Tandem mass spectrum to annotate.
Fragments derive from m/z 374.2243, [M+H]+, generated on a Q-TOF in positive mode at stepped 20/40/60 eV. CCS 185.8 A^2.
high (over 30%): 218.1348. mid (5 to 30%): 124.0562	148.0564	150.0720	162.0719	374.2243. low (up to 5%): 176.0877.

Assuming [M+H]+, what neutral mass results? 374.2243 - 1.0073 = 373.2170 Da.
Taking C21H28FN3O2 from the 45 candidates at 10 ppm (+1.3 ppm error, RDBE 9).
Sub-formulas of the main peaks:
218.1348 C14H17FN+, loss of C7H12N2O2
176.0877 C11H11FN+, loss of C10H18N2O2
162.0719 C10H9FN+, loss of C11H20N2O2
150.0720 C9H9FN+, loss of C12H20N2O2
148.0564 C9H7FN+, loss of C12H22N2O2
124.0562 C7H7FN+, loss of C14H22N2O2
Fragment-to-structure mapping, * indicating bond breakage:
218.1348 *C(C)N1CC2(CCCC2)c2c(F)cccc21
The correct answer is 1-(2-{4'-fluoro-1',2'-dihydrospiro[cyclopentane-1,3'-indol]-1'-yl}propanoyl)piperidine-3-carboxamide, C21H28FN3O2, SMILES CC(C(=O)N1CCCC(C(N)=O)C1)N1CC2(CCCC2)c2c(F)cccc21.
